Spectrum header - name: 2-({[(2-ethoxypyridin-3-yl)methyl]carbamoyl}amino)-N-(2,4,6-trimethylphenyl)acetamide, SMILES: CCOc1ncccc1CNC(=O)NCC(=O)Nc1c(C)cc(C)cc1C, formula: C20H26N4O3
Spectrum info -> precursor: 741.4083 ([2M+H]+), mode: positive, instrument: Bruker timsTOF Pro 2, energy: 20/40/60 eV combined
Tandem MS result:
peak_mz,Abund [%],assignment
108.0443,3,C6H6NO+
136.0763,17,C8H10NO+
136.1122,40,C9H14N+
179.0816,21,C9H11N2O2+
193.1342,100,C11H17N2O+
236.1034,24,C11H14N3O3+
371.2083,79,C20H27N4O3+
